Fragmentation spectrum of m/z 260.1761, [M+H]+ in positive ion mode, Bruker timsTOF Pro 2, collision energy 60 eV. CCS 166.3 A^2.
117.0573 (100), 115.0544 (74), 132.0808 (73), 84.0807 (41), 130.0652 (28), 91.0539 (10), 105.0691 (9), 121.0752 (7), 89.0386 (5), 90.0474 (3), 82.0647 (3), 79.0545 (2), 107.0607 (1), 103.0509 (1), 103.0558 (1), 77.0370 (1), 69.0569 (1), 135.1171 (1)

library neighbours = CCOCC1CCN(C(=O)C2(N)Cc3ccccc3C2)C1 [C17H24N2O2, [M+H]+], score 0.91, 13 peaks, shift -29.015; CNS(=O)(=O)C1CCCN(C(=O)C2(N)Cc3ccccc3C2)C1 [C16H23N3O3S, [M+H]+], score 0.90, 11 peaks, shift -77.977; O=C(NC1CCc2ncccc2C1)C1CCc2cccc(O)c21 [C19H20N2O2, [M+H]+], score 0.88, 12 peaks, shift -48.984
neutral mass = 259.1685
candidate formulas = C15H21N3O (+1.4 ppm), C12H22FN3O2 (-3.0 ppm), C14H26ClNO (-5.7 ppm); 6 CHNOPSFCl formulas within 10 ppm
formula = C15H21N3O
diagnostic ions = 91.0539 = benzyl/tropylium; 84.0807 = tetrahydropyridinium (piperidine type)
rdbe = 7
smiles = NC1CCCN(C(=O)C2(N)Cc3ccccc3C2)C1
